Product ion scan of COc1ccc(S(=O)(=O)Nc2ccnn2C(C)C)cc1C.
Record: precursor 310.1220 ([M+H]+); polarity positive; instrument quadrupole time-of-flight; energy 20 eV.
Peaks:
185.027(12)
202.098(23)
250.065(3)
268.076(100)
310.123(11)
